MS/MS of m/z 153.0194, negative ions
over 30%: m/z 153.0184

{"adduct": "[M-H]-", "formula": "C7H6O4", "instrument": "Orbitrap ID-X", "collision_energy": "20% (normalized)"}
